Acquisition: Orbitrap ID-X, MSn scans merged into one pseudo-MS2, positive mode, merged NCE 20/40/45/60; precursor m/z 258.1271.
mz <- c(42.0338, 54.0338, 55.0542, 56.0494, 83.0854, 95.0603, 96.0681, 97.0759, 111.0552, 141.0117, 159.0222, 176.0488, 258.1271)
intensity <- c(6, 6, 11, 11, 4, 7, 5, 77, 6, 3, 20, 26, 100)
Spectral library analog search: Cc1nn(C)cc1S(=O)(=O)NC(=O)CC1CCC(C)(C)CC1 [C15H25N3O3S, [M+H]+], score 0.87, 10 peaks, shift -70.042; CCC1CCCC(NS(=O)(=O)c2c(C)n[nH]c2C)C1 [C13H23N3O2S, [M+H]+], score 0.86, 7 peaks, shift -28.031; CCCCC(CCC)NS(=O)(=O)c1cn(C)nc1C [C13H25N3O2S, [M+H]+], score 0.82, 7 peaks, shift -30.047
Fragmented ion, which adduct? [M+H]+
Possible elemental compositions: C11H19N3O2S (+0.1 ppm), C9H13F2N7 (-0.9 ppm), C11H16F5N (-1.8 ppm), C19H15N (-2.4 ppm), C6H20ClN7S (+3.4 ppm); 9 CHNOPSFCl formulas within 5 ppm
Deduce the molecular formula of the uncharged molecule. C11H19N3O2S
From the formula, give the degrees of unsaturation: 4
Predicted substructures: sulfonamide; pyrazole
Give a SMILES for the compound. Cc1n[nH]c(C)c1S(=O)(=O)NCC1CCCC1
